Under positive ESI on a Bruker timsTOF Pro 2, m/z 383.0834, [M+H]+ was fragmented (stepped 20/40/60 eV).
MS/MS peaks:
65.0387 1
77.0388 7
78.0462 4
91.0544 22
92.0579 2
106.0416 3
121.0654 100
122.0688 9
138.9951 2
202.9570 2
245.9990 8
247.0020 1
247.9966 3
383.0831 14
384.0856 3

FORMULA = C17H19ClN2O4S
PRECURSOR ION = C17H20ClN2O4S+
NAME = 2-chloro-5-(dimethylsulfamoyl)-N-[(3-methoxyphenyl)methyl]benzamide
SMILES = COc1cccc(CNC(=O)c2cc(S(=O)(=O)N(C)C)ccc2Cl)c1
